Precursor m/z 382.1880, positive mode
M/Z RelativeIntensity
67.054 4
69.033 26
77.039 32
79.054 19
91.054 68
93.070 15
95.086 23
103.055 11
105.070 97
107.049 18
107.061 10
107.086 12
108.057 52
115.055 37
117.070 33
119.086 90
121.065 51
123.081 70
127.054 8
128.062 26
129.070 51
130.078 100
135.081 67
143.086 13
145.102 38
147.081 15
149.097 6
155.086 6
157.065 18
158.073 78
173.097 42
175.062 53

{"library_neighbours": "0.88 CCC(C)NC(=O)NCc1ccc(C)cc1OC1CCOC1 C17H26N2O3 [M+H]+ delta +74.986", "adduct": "[M+H]+", "candidate_formulas": "C20H23N5O3 (+1.7 ppm), C18H28N3O4P (-2.7 ppm), C15H24ClN9O (+3.9 ppm), C20H26ClF2N3 (+6.3 ppm); 60 CHNOPSFCl formulas within 10 ppm", "formula": "C20H23N5O3", "rdbe": "12", "groups": "amide, benzene ring, pyrimidine", "smiles": "C1COCC1Oc1cc(C)ccc1CNC(=O)c1nc2nc(C)cc(C)n2n1", "name": "5,7-dimethyl-N-{[4-methyl-2-(oxolan-3-yloxy)phenyl]methyl}-[1,2,4]triazolo[1,5-a]pyrimidine-2-carboxamide", "instrument": "Bruker timsTOF Pro 2", "collision_energy": "60 eV", "ccs": "191.9"}
